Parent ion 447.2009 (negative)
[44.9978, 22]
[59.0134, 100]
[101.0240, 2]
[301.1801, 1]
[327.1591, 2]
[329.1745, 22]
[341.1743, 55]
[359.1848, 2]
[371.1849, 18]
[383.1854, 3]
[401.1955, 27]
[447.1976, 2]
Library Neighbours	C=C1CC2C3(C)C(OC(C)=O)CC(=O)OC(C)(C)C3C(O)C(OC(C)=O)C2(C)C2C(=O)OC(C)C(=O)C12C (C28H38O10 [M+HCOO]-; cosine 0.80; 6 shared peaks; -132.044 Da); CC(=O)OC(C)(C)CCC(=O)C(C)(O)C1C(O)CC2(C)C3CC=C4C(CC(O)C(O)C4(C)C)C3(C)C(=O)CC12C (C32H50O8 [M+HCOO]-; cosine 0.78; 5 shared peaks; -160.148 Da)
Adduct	[M+HCOO]-
Formula	C23H30O6
Instrument	Orbitrap ID-X
Collision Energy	20% (normalized)
